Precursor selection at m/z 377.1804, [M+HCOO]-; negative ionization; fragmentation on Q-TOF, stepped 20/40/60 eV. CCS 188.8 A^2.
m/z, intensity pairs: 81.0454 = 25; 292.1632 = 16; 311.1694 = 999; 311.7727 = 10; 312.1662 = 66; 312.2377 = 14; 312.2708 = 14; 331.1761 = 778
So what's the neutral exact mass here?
332.1824
Precursor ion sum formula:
C16H24F3N4O3-
Major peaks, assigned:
331.1761 C15H22F3N4O-; 311.1694 C15H21F2N4O-
Peak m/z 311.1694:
C15H21F2N4O-
Which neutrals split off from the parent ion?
CH2O2 (formic acid from the adduct) to 331.1761
Molecular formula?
C15H23F3N4O
Rings/DBs:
5
Substructures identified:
urea; imidazole; trifluoromethyl
Annotated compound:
3-methyl-N-[2-methyl-3-(2-methyl-1H-imidazol-1-yl)propyl]-3-(2,2,2-trifluoroethyl)azetidine-1-carboxamide
Connectivity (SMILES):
Cc1nccn1CC(C)CNC(=O)N1CC(C)(CC(F)(F)F)C1
